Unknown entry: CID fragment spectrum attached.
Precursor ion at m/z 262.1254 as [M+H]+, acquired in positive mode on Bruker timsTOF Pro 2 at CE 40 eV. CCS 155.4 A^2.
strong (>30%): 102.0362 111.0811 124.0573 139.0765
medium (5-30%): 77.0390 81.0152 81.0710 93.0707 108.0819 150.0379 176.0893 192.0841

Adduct [M+H]+ -> M = 262.1254 - 1.0073 = 261.1181 Da
10 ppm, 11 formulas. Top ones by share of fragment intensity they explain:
C12H17F2NO3 +1.8 ppm, 100%
C8H16FN7S +3.6 ppm, 72%
C15H16FNO2 +6.2 ppm, 90%
C12H20FNO2S -6.7 ppm, 96%
In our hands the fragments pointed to C12H17F2NO3: +1.8 ppm, RDBE 4.
Identify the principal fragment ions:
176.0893 C8H12F2NO+, loss of C4H6O2
124.0573 C4H8F2NO+, loss of C8H10O2
111.0811 C7H11O+, loss of C5H7F2NO2
102.0362 C4H5FNO+, loss of C8H13FO2
81.0152 C2H3F2O+, loss of C10H15NO2
The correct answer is rac-3-(difluoromethoxy)-1-[(2R,3S)-2-(prop-1-en-2-yl)oxolane-3-carbonyl]azetidine, C12H17F2NO3, SMILES C=C(C)C1OCCC1C(=O)N1CC(OC(F)F)C1.
